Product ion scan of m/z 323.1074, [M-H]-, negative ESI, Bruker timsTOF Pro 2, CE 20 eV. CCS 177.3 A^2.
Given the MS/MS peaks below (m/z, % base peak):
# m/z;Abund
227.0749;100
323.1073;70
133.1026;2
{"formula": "C15H20N2O4S", "smiles": "COc1cc(C(C)C)c(S(=O)(=O)Nc2nocc2C)cc1C"}
